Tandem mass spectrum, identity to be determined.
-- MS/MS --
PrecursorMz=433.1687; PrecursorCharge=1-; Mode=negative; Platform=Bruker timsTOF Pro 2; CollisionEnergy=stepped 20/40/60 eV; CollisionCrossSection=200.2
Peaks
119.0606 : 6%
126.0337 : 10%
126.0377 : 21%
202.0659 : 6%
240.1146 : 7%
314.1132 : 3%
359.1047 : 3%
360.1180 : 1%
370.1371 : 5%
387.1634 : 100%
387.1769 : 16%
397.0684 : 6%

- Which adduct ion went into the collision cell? [M+HCOO]-
- Determine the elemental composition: C20H22F2N4O2
- Write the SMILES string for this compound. O=C(NC1CCCN(Cc2ccc(F)cc2F)C1=O)c1cnn2c1CCCC2
- Proposed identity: N-{1-[(2,4-difluorophenyl)methyl]-2-oxopiperidin-3-yl}-4H,5H,6H,7H-pyrazolo[1,5-a]pyridine-3-carboxamide
